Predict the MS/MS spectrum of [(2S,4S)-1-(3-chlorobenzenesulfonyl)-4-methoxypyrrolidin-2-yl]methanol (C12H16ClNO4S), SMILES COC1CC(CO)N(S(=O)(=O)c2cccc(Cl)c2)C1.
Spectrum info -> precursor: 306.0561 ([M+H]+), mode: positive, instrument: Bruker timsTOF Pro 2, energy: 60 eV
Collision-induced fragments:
mass_to_charge: [111.0003,75.0234,139.0055,98.0607,68.0494,100.0762,74.0156]
intensity: [1.00,0.32,0.08,0.07,0.05,0.04,0.03]
